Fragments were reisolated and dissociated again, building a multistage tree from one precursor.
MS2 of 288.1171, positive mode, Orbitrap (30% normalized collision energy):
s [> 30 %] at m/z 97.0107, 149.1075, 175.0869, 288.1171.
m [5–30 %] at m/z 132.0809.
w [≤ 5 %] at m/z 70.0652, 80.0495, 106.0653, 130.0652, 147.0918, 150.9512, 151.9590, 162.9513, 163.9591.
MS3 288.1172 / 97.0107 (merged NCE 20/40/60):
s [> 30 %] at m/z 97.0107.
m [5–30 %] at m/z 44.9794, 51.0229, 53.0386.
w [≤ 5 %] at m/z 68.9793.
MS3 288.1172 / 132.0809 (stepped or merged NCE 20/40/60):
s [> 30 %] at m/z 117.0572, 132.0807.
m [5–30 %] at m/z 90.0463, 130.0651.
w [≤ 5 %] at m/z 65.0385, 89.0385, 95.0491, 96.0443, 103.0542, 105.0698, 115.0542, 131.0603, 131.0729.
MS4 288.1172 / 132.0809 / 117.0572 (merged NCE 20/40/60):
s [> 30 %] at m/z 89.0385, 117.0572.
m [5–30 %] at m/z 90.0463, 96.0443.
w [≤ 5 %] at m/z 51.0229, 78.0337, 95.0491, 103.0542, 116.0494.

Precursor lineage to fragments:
C15H18N3OS+, minus C10H13N3O gives C5H5S+
C15H18N3OS+, minus C6H8N2OS gives C9H10N+, minus CH3 gives C8H7N+
Anyone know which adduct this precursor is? [M+H]+
Which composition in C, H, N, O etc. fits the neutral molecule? C15H17N3OS
Give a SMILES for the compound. O=C(NCc1ccsc1)N1CCCC1c1cccnc1
